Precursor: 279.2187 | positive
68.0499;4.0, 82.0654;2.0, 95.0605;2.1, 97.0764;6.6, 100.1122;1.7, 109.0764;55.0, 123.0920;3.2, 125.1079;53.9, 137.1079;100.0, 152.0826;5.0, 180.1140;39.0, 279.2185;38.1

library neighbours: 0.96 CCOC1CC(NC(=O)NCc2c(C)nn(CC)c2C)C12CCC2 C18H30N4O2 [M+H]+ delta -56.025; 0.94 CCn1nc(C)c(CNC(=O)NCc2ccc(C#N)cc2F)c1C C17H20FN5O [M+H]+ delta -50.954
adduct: [M+H]+
formula: C15H26N4O
groups: urea, pyrazole
smiles: CCn1nc(C)c(CNC(=O)NC2(C(C)C)CC2)c1C
name: 1-[(1-ethyl-3,5-dimethyl-1H-pyrazol-4-yl)methyl]-3-[1-(propan-2-yl)cyclopropyl]urea
instrument: Bruker timsTOF Pro 2
collision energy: 20/40/60 eV combined
ccs: 171.2
